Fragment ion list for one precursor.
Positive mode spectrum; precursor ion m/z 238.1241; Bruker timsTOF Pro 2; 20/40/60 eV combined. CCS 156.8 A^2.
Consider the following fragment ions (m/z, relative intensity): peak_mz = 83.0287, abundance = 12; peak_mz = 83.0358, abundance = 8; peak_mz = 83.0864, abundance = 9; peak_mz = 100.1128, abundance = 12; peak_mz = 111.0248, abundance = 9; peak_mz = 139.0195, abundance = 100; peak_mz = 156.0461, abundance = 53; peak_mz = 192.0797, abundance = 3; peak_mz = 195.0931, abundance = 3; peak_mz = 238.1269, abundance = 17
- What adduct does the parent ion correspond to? [M+H-H2O]+
- Molecular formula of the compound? C13H18FNO3
- Structure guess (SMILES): c1ccc(F)c(C(=O)NCCC(O)C(C)C)c1O
